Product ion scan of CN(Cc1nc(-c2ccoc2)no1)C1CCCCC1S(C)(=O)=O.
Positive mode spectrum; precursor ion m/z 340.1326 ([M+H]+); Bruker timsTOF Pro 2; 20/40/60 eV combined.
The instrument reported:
major, >30%: 204.106. moderate, 5-30%: 340.133; 206.103; 81.070. minor, <5%: 84.081; 81.001; 79.054.
Collision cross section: 177.4
